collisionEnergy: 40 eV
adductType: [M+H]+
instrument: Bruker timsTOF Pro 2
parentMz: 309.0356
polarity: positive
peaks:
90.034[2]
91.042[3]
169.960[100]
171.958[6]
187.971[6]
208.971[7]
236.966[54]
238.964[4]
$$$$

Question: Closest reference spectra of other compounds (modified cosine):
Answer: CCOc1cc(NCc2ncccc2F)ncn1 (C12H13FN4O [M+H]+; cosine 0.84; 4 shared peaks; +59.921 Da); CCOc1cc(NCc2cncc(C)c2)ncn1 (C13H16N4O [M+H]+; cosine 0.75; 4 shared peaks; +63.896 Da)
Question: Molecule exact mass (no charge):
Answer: 308.0273
Question: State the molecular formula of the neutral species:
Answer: C12H13BrN4O
Question: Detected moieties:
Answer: pyridine, pyrimidine, aryl bromide
Question: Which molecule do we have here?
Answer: N-[(4-bromopyridin-2-yl)methyl]-6-ethoxypyrimidin-4-amine
Question: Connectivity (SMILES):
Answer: CCOc1cc(NCc2cc(Br)ccn2)ncn1
